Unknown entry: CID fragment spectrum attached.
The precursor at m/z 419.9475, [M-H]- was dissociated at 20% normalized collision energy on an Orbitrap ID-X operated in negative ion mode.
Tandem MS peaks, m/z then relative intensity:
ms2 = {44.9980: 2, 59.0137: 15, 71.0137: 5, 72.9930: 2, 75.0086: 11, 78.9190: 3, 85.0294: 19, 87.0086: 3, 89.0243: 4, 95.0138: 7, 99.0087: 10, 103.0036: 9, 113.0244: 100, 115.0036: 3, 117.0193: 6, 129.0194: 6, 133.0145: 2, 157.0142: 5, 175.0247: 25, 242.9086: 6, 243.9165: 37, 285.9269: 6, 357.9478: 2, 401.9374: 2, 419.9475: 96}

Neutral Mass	420.9564
Precursor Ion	C14H12BrClNO7-
Fragments	243.9165 C8H4BrClNO-; 175.0247 C6H7O6-; 113.0244 C5H5O3-; 103.0036 C3H3O4-; 99.0087 C4H3O3-; 85.0294 C4H5O2-; 75.0086 C2H3O3-; 59.0137 C2H3O2-
Neutral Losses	C6H8O6 (an anhydro-hexuronic acid) to 243.9165
Diagnostic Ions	175.0247 = glucuronate minus water, 113.0244 = hexuronic-acid or hexose ring fragment, 59.0137 = acetate or sugar cross-ring ion
Formula	C14H13BrClNO7
Rdbe	8
Class	Organooxygen compounds / Carbohydrates and carbohydrate conjugates
Groups	carboxylic acid, alcohol, glycoside, benzene ring, indole, aryl chloride, aryl bromide
Smiles	O=C(O)C1OC(Oc2c[nH]c3ccc(Br)c(Cl)c23)C(O)C(O)C1O
